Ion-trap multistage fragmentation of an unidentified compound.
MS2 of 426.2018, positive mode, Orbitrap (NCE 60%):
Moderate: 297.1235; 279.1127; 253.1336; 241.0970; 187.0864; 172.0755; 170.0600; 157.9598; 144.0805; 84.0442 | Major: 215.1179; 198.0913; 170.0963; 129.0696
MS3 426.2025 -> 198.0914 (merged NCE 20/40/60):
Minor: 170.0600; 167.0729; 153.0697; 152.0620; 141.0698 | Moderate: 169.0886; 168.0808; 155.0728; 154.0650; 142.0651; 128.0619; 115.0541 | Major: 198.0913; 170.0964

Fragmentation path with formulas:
C23H28N3O5+ -(C10H16N2O4)-> C13H12NO+
Q: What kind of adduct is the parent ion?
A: [M+H]+
Q: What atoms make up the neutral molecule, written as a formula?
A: C23H27N3O5
Q: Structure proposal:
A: CC(C)(C)OC(=O)NCCCC#Cc1cccc2c1CN(C1CCC(=O)NC1=O)C2=O
Q: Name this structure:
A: tert-Butyl (5-(2-(2,6-dioxopiperidin-3-yl)-1-oxoisoindolin-4-yl)pent-4-yn-1-yl)carbamate
